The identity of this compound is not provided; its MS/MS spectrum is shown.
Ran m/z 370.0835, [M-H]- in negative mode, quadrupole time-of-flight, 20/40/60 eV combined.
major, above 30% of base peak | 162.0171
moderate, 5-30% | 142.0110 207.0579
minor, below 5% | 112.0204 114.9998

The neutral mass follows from [M-H]- as 370.0835 + 1.0073 = 371.0908 Da.
Mass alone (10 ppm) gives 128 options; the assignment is C16H13F4N3O3, error +4.0 ppm, RDBE 10.
Peak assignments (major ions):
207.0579 C10H8FN2O2-, loss of C6H4F3NO
162.0171 C6H3F3NO-, loss of C10H9FN2O2
142.0110 C6H2F2NO-, loss of C10H10F2N2O2
Matched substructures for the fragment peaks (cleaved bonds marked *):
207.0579 *C1CCN(C(=O)c2cc(F)cnc2O)C1
162.0171 *Oc1ccc(C(F)(F)F)cn1
Solution: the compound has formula C16H13F4N3O3 and SMILES O=C(c1cc(F)cnc1O)N1CCC(Oc2ccc(C(F)(F)F)cn2)C1.
